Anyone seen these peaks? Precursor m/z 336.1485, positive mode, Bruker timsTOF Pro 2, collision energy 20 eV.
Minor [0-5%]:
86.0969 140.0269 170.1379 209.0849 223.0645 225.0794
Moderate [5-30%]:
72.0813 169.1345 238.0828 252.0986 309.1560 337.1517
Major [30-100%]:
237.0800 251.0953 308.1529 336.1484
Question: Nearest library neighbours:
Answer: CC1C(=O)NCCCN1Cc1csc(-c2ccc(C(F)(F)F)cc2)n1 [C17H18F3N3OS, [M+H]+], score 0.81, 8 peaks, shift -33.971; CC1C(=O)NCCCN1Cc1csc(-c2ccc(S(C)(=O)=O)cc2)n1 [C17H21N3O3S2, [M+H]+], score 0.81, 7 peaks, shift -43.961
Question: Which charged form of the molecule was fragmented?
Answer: [M+H]+
Question: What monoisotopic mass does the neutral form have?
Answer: 335.1401
Question: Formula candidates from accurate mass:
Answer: C10H22ClN9S (+1.4 ppm), C16H27Cl2NO2 (-2.0 ppm), C17H22ClN3O2 (+3.5 ppm), C13H26N3O3PS (-6.0 ppm), C12H20ClF2N7 (-7.3 ppm); 46 CHNOPSFCl formulas within 10 ppm
Question: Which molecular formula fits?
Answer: C17H22ClN3O2
Question: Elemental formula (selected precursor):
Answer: C17H23ClN3O2+
Question: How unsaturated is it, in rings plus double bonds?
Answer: 8
Question: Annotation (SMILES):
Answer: CCN1CCCN(C2CCN(c3ccccc3Cl)C2=O)CC1=O
